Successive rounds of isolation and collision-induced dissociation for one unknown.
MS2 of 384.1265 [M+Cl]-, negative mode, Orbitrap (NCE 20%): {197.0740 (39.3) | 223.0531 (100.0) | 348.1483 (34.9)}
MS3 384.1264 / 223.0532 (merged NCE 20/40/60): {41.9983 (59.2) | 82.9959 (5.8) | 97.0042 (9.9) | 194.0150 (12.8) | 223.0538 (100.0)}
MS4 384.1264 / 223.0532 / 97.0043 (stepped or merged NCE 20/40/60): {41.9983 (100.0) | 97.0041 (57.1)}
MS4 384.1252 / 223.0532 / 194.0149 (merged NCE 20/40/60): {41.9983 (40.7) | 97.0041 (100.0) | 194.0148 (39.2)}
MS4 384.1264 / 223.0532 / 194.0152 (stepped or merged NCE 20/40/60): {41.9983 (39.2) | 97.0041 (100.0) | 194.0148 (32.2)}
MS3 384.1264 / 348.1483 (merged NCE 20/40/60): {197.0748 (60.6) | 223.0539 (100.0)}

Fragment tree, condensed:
C16H23ClN5O2S-, minus ClH gives C16H22N5O2S-
{"formula": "C16H23N5O2S", "smiles": "CCCn1nccc1NC(=O)NC(CC)C(=O)NCc1cccs1"}
